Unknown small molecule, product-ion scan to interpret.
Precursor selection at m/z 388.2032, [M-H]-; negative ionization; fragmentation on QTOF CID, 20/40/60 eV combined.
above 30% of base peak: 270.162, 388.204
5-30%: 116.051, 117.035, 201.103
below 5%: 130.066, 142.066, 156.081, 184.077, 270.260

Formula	C24H27N3O2
Smiles	O=C(CCCc1c[nH]c2ccccc12)N1CCN(C(=O)Cc2ccccc2)CC1
